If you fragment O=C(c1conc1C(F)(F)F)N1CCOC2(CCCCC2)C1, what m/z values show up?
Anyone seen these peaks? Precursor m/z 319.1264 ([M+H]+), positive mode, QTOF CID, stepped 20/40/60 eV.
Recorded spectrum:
67.0542 = 0.142 [C5H7+]
68.9947 = 0.080 [CF3+]
93.0698 = 0.084 [C7H9+]
95.0856 = 0.704 [C7H11+]
136.0008 = 0.030 [C4HF3NO+]
156.1391 = 0.035 [C9H18NO+]
163.9960 = 0.290 [C5HF3NO2+]
207.0383 = 0.267 [C7H6F3N2O2+]
208.0250 = 0.152 [C10H3F3N2+]
225.0485 = 0.188 [C7H8F3N2O3+]
237.0482 = 0.099 [C8H8F3N2O3+]
319.1266 = 1.000 [C14H18F3N2O3+]
Collision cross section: 163.1
